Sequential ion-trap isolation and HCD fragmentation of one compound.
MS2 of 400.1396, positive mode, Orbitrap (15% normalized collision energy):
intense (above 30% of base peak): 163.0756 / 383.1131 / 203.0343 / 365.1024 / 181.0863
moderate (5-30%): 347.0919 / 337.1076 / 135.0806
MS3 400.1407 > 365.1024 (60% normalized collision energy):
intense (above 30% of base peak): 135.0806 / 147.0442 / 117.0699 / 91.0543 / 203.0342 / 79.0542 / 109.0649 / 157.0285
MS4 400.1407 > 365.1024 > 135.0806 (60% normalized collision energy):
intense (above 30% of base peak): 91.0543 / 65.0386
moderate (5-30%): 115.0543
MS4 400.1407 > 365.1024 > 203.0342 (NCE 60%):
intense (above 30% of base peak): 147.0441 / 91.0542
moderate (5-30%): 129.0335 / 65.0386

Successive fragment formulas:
C21H22NO7+ -(H5NO)-> C21H17O6+ -(C12H6O5)-> C9H11O+
C21H22NO7+ -(H5NO)-> C21H17O6+ -(C10H10O2)-> C11H7O4+
{"adduct": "[M+NH4]+", "formula": "C21H18O7", "smiles": "CC1=CC(CC2(C)OC2COc2c3occc3cc3ccc(=O)oc23)OC1=O", "name": "2',3'-Epoxyindicolactone"}
